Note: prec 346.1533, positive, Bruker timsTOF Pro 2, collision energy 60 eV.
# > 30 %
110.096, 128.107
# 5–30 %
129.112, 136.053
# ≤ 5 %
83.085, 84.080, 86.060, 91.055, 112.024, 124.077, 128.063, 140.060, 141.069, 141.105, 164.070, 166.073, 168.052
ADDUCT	[M+Na]+
NEUTRAL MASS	323.1634
PRECURSOR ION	C19H21N3NaO2+
FRAGMENTS	136.053 C6H6N3O+, 128.107 C7H14NO+, 110.096 C7H12N+
FORMULA	C19H21N3O2
RDBE	11
GROUPS	alcohol, tertiary amine, benzene ring, pyrrolidine
SMILES	CC1CN(C(C)c2nnc(-c3ccc4ccccc4c3)o2)CC1O
